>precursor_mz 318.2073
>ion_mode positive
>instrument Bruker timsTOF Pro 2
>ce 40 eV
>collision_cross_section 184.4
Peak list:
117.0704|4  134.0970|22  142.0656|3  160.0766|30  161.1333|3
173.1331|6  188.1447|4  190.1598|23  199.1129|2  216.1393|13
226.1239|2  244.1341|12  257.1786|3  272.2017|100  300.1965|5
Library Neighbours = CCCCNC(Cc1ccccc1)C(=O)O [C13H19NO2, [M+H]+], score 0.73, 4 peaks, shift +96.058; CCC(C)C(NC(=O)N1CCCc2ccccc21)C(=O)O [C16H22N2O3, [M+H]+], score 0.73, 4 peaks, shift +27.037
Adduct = [M+H]+
Formula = C19H27NO3
Fragments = 272.2017 C18H26NO+; 190.1598 C13H20N+; 160.0766 C10H10NO+
Groups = carboxylic acid, amide, benzene ring
Smiles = CC(CC(=O)O)CC(=O)N1CCc2ccc(C(C)(C)C)cc2C1
